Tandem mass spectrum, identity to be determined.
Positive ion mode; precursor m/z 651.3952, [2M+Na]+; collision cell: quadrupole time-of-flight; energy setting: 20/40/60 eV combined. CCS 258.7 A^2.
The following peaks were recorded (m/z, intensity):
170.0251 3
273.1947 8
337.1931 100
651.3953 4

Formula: C16H30N2O2S
Smiles: CC(CS(C)=O)NC(=O)N1CCCC2(CCCCC2)CC1
